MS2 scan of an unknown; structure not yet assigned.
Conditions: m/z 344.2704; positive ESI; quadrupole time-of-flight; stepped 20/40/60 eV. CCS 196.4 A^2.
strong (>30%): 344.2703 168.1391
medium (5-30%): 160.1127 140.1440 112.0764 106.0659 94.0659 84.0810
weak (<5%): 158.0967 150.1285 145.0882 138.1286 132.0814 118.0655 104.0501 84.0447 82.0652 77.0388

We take [M+H]+, so the intact neutral weighs 344.2704 - 1.0073 = 343.2631 Da.
Even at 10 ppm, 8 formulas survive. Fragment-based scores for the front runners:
C18H34FN3O2 -1.1 ppm, 74%
C21H33N3O +2.2 ppm, 99%
C19H38NO2P -2.6 ppm, 74%
C20H38ClNO -3.1 ppm, 68%
C18H37N3OS -7.6 ppm, 74%
The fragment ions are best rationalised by C21H33N3O (delta +2.2 ppm, RDBE 7).
Major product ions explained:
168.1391 C10H18NO+, loss of C11H16N2
160.1127 C11H14N+, loss of C10H20N2O
140.1440 C9H18N+, loss of C12H16N2O
132.0814 C9H10N+, loss of C12H24N2O
112.0764 C6H10NO+, loss of C15H24N2
106.0659 C7H8N+, loss of C14H26N2O
104.0501 C7H6N+, loss of C14H28N2O
94.0659 C6H8N+, loss of C15H26N2O
84.0810 C5H10N+, loss of C16H24N2O; tetrahydropyridinium (piperidine type)
Name: 1-(2-methylpropyl)-N-(1-phenylpiperidin-4-yl)piperidine-4-carboxamide; Formula: C21H33N3O; SMILES: CC(C)CN1CCC(C(=O)NC2CCN(c3ccccc3)CC2)CC1
